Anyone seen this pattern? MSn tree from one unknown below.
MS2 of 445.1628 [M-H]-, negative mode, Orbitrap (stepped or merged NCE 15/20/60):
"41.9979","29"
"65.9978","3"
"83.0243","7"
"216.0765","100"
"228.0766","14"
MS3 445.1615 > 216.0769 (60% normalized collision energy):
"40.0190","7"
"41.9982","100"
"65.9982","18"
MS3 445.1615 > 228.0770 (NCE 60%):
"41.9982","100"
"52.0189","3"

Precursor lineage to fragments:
C23H21N6O4- -(C12H11N3O2)-> C11H10N3O2-
C23H21N6O4- -(C11H11N3O2)-> C12H10N3O2-
{"formula": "C23H22N6O4", "smiles": "Nc1c(Cc2c(N)n(Cc3ccccc3)c(=O)[nH]c2=O)c(=O)[nH]c(=O)n1Cc1ccccc1"}
